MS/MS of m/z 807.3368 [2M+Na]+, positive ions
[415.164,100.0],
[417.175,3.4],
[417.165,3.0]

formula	C23H24N2O4
fragments	415.164 C23H24N2NaO4+
instrument	Bruker timsTOF Pro 2
collision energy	40 eV
ccs	285.1
